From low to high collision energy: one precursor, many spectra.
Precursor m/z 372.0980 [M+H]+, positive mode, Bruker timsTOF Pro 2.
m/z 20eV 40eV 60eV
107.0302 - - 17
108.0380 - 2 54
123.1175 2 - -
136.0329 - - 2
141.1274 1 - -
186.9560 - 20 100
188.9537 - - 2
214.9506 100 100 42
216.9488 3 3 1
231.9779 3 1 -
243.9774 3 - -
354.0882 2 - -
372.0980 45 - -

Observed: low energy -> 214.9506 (C8H5BrFO+) base peak; high energy -> 186.9560 (C7H5BrF+) base peak.
fragments	214.9506 C8H5BrFO+, 186.9560 C7H5BrF+, 108.0380 C7H5F+, 107.0302 C7H4F+
formula	C17H23BrFNO2
smiles	Cc1ccc(F)c(Br)c1C(=O)NCC(C)(C)C1CCOCC1
